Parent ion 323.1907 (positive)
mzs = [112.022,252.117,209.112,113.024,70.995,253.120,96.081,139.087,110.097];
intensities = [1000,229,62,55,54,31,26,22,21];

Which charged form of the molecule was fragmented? [M+H]+. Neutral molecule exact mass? 322.1827. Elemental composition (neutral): C16H26N4OS. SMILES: C=C(C)CNC(=O)NCC1CCN(Cc2csc(C)n2)CC1. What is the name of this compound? 1-({1-[(2-methyl-1,3-thiazol-4-yl)methyl]piperidin-4-yl}methyl)-3-(2-methylprop-2-en-1-yl)urea. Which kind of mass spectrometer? Bruker timsTOF Pro 2. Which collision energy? 40 eV. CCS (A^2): 179.0.
